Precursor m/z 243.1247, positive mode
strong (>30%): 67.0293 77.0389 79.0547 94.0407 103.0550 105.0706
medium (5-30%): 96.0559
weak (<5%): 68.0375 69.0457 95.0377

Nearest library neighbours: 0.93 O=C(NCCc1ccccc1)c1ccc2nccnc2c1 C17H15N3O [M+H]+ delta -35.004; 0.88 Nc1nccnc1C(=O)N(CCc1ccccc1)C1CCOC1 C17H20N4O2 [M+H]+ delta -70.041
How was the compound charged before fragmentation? [M+H]+
Formulas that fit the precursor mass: C13H14N4O (+2.7 ppm), C7H16F2N4O3 (-6.7 ppm), C8H20FN2O3P (-8.8 ppm), C9H20ClFN2O2 (-9.5 ppm); 13 CHNOPSFCl formulas within 10 ppm
Best-fit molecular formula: C13H14N4O
Give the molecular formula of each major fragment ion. 105.0706 C8H9+; 103.0550 C8H7+; 96.0559 C4H6N3+; 94.0407 C4H4N3+; 79.0547 C6H7+; 77.0389 C6H5+
Proposed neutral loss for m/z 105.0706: C5H6N4O
Enter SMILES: Nc1nccnc1C(=O)NCCc1ccccc1
Instrument: Bruker timsTOF Pro 2
Energy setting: 60 eV
Collision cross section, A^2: 159.6
